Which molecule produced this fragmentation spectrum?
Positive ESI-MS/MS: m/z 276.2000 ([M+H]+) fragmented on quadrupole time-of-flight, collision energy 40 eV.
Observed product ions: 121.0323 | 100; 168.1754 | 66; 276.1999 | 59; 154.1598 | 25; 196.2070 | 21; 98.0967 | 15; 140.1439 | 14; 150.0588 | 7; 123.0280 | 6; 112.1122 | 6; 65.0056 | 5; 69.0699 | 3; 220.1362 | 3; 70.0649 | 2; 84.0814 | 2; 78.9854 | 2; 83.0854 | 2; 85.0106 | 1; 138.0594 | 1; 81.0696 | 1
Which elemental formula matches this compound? C14H29NO2S. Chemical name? 4-tert-butyl-1-(3-methanesulfonylpropyl)azepane. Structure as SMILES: CC(C)(C)C1CCCN(CCCS(C)(=O)=O)CC1.
